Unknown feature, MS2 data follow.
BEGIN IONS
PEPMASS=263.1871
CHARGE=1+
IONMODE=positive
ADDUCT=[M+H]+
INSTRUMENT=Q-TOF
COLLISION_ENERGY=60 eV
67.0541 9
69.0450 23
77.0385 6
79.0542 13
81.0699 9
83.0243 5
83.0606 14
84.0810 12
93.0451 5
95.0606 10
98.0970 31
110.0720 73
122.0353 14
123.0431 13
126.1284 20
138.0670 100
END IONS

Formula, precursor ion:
C14H23N4O+
Can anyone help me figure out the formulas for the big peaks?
138.0670 C6H8N3O+; 110.0720 C5H8N3+; 98.0970 C6H12N+
Diagnostic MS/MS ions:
84.0810 = tetrahydropyridinium (piperidine type)
What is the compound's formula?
C14H22N4O
Index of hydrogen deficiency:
6
Contained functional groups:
urea; piperidine; pyrazole
SMILES:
Cc1cc(NC(=O)N2CCC3(CCC3)CC2)nn1C
Identify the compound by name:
N-(1,5-dimethyl-1H-pyrazol-3-yl)-7-azaspiro[3.5]nonane-7-carboxamide
